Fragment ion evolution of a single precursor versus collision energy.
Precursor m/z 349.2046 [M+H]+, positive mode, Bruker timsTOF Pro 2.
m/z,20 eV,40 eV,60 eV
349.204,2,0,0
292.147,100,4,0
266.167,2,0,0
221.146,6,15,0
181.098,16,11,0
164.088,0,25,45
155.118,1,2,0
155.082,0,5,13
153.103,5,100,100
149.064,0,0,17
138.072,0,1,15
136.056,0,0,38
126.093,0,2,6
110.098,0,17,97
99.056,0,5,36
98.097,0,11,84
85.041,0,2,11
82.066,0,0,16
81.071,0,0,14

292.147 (C15H19FN3O2+) dominates at low energy and 153.103 (C8H13N2O+) at high energy.
Q: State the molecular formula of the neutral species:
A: C18H25FN4O2
Q: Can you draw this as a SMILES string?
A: C(=O)(NC(=O)NC1CC1)C(C)N1CCC(Nc2ccc(F)cc2)CC1
